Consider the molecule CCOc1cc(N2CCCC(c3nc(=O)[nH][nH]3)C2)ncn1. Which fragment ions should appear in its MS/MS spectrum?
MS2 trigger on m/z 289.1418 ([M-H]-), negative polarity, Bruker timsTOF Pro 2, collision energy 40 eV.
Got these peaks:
| m/z | rel. int. | ion |
|---|---|---|
| 289.1432 | 100 | C13H17N6O2- |
| 261.1102 | 57 | C11H13N6O2- |
| 259.0949 | 10 | C11H11N6O2- |
| 218.1046 | 6 |  |
| 206.1306 | 5 | C11H16N3O- |
| 205.1093 | 16 |  |
| 190.0978 | 10 | C10H12N3O- |
| 188.0837 | 4 | C10H10N3O- |
| 178.0989 | 7 | C9H12N3O- |
| 176.0831 | 5 | C9H10N3O- |
| 167.0937 | 23 | C7H11N4O- |
| 150.0670 | 13 | C7H8N3O- |
| 148.0518 | 5 | C7H6N3O- |
| 138.0666 | 58 | C6H8N3O- |
| 136.0512 | 22 | C6H6N3O- |
| 122.0358 | 26 | C5H4N3O- |
| 110.0360 | 83 | C4H4N3O- |
| 109.0278 | 7 |  |
| 80.0507 | 5 | C5H6N- |
